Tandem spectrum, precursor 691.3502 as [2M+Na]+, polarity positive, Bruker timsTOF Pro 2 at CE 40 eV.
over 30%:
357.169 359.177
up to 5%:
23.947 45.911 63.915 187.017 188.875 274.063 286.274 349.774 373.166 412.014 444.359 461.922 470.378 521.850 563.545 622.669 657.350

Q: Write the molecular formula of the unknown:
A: C20H22N4O
Q: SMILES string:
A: Cc1ccccc1C1CCN(C(=O)c2cnc3c(c2)c(C)nn3C)C1
